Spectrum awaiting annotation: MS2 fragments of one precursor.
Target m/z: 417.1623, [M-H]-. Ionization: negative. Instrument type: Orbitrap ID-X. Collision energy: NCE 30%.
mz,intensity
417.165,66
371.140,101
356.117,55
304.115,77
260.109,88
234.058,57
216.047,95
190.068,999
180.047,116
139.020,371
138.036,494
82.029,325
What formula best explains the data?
C25H23FN2O3
Putative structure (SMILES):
O=C(NCc1ccc(-c2ccccc2)cc1)C1CC(O)CN1C(=O)c1ccc(F)cc1
